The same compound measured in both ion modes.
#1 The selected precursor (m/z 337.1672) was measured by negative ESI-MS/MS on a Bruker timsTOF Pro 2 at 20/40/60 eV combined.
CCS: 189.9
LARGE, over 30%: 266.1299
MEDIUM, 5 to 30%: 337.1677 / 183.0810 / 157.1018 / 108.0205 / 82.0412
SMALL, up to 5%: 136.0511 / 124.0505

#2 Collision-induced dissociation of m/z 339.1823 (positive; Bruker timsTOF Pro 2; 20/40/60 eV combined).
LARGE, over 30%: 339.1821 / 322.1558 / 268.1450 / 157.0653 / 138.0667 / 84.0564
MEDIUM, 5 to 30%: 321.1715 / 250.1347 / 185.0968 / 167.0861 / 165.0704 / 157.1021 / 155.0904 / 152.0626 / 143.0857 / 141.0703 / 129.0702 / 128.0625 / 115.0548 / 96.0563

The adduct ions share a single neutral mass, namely 338.1745 from 337.1672 as [M-H]-; 338.1750 from 339.1823 as [M+H]+.
{"formula": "C19H22N4O2", "fragments": "from the [M-H]- precursor, 266.1299 C16H16N3O-, 183.0810 C13H11O-, 157.1018 C12H13-, 108.0205 C4H2N3O-, 82.0412 C3H4N3-", "smiles": "NC(=O)CCn1ccc(NC(=O)C2CC23CCCc2ccccc23)n1"}
